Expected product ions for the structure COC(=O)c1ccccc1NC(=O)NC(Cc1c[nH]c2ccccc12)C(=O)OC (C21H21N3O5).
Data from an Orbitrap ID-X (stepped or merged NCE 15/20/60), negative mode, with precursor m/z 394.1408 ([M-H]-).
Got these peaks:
        m/z Rel. Int. %
    41.9979          44
    44.9976           8
    92.0497          18
   116.0496          49
   120.0444          13
   135.0315          10
   150.0548          44
   157.0395          34
   161.0343          12
   168.0444           7
   201.0290          29
   217.0965          13
   233.0550         100
   245.0549          44
   319.1067          11
   362.1122          80
